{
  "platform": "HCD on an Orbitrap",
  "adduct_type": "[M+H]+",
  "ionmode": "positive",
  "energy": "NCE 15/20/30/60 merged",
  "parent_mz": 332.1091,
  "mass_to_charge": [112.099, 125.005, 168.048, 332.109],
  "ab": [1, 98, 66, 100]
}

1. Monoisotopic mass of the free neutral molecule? 331.1024
2. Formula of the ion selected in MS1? C13H22N3O3S2+
3. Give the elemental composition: C13H21N3O3S2
4. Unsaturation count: 5
5. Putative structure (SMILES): Cc1csc(C(=O)NCCN2CCN(S(C)(=O)=O)CC2)c1
